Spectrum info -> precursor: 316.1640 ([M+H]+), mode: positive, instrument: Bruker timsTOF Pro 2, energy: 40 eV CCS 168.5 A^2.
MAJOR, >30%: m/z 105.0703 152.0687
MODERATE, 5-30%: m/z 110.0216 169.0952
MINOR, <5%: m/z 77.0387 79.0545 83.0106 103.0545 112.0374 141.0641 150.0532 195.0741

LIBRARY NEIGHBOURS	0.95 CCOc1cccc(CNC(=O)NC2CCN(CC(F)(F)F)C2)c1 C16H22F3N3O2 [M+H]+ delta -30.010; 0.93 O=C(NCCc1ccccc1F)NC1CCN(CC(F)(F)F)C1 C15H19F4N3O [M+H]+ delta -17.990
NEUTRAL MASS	315.1558
CANDIDATE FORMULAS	C10H18FN9O2 (-0.1 ppm), C15H20F3N3O (+2.8 ppm), C9H25N5O5S (-2.9 ppm); 31 CHNOPSFCl formulas within 10 ppm
FORMULA	C15H20F3N3O
FRAGMENTS	169.0952 C6H12F3N2+; 152.0687 C6H9F3N+; 105.0703 C8H9+
RDBE	6
SMILES	CC(NC(=O)NC1CCN(CC(F)(F)F)C1)c1ccccc1
